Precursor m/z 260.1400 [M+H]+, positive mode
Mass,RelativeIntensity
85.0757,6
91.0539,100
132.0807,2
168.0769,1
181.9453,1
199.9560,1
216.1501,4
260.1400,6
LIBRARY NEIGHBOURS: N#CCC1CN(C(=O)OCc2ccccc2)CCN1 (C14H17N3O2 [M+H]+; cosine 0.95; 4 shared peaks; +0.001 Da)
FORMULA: C14H17N3O2
PRECURSOR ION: C14H18N3O2+
RDBE: 8
SMILES: N#CCC1CNCCN1C(=O)OCc1ccccc1
INSTRUMENT: Orbitrap ID-X
COLLISION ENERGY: 20% (normalized)
